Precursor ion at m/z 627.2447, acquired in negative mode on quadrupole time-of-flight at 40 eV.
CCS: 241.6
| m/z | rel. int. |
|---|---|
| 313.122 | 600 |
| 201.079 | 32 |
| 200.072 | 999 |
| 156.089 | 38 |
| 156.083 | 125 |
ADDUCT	[2M-H]-
NEUTRAL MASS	314.1267
FORMULA	C17H18N2O4
FRAGMENTS	156.083 C11H10N-
SMILES	Cn1c(C(=O)N2CCOCC2C(=O)O)ccc1-c1ccccc1
